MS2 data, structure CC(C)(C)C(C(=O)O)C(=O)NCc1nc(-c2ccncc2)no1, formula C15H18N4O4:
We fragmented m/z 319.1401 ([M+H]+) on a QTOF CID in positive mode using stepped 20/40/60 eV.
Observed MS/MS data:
#Ion m/z;INTENSITY;label
79.042;3;C5H5N+
105.045;78;
107.061;4;
120.056;6;C6H6N3+
121.040;10;
134.072;2;C7H8N3+
148.051;9;C7H6N3O+
161.059;23;
177.078;8;C8H9N4O+
275.151;100;C14H19N4O2+
319.141;9;C15H19N4O4+
Collision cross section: 185.1
